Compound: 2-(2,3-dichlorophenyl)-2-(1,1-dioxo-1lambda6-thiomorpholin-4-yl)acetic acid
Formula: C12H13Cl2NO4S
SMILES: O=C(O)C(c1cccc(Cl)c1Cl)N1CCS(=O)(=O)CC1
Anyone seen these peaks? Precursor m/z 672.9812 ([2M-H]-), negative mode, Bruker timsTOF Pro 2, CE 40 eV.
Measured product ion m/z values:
S [above 30% of base peak]: 291.9979 [C11H12Cl2NO2S-] | M [5-30%]: 78.9878 [CH3O2S-] 105.0033 [C3H5O2S-] 200.0020
